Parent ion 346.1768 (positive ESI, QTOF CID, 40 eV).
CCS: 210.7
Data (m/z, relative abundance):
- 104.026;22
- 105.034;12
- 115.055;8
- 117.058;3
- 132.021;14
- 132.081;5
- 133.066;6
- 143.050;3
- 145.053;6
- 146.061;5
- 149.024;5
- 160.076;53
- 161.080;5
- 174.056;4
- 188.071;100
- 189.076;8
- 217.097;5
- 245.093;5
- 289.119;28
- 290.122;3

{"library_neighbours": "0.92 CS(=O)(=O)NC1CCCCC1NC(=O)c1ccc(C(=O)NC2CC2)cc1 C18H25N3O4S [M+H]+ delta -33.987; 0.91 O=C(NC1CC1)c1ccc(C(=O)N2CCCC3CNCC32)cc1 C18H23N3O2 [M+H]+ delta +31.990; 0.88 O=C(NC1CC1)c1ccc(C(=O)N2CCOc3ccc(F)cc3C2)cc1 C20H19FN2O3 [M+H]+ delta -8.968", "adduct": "[M+H]+", "neutral_mass": "345.1689", "formula": "C18H23N3O4", "fragments": "289.119 C15H17N2O4+; 188.071 C11H10NO2+; 160.076 C10H10NO+; 145.053 C9H7NO+; 105.034 C7H5O+", "diagnostic_ions": "105.034 = benzoyl", "groups": "amide, alcohol, benzene ring, piperazine", "smiles": "CC(O)C(=O)N1CCN(C(=O)c2ccc(C(=O)NC3CC3)cc2)CC1"}
